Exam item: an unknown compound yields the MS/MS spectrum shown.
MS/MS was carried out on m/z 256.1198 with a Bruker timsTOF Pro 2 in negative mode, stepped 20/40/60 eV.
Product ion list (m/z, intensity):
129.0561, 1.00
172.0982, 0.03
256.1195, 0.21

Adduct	[M-H]-
Neutral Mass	257.1263
Precursor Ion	C12H18NO5-
Fragments	129.0561 C6H9O3-
Formula	C12H19NO5
Rdbe	4
Groups	carboxylic acid, amide, morpholine
Smiles	O1CCN(C(=O)C2CC2OCC)CC1CC(=O)O
Name	2-[4-(2-ethoxycyclopropanecarbonyl)morpholin-2-yl]acetic acid
